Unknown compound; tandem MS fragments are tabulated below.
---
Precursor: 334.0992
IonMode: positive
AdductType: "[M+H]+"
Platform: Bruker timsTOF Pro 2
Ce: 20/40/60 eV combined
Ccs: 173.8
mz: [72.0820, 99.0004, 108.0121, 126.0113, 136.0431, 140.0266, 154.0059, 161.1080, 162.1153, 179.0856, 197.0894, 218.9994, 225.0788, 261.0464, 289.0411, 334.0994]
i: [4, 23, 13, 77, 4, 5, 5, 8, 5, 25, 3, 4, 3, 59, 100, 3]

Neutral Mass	333.0914
Precursor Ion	C13H21ClN3O3S+
Fragments	289.0411 C11H14ClN2O3S+, 261.0464 C10H14ClN2O2S+, 126.0113 C6H5ClN+
Neutral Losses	C2H7N (dimethylamine or ethylamine) to 289.0411
Formula	C13H20ClN3O3S
Rdbe	5
Groups	amide, sulfonamide, benzene ring, aryl chloride
Smiles	CCCN(CC(=O)Nc1ccc(Cl)cc1)S(=O)(=O)N(C)C
